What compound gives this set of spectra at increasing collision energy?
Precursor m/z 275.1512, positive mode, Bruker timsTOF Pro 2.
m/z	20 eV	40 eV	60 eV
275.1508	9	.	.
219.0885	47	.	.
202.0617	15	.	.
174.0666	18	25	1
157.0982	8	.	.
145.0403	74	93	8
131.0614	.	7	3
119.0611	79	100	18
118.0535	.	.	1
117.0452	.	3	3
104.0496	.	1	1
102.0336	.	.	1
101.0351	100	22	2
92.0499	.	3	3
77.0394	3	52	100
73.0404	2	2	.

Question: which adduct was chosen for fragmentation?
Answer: [M+H]+
Question: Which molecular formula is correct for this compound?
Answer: C14H18N4O2
Question: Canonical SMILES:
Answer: CC(C)(C)NC(=O)CNc1nc(-c2ccccc2)no1
Question: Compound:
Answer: N-tert-butyl-2-[(3-phenyl-1,2,4-oxadiazol-5-yl)amino]acetamide
